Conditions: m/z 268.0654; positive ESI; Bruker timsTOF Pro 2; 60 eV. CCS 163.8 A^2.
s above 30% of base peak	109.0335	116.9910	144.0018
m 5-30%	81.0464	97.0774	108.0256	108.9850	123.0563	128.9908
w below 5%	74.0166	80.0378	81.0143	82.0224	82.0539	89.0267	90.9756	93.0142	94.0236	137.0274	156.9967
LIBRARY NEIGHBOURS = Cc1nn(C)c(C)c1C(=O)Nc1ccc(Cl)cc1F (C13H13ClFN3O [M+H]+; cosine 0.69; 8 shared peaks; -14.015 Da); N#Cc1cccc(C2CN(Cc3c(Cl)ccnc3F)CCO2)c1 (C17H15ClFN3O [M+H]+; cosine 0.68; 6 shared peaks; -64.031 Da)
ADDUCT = [M+H]+
FORMULA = C12H11ClFN3O
PRECURSOR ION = C12H12ClFN3O+
FRAGMENTS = 144.0018 C6H4ClFN+, 128.9908 C6H3ClF+, 109.0335 C6H4FN+
SMILES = Cc1cc(C(=O)Nc2ccc(F)c(Cl)c2)n(C)n1
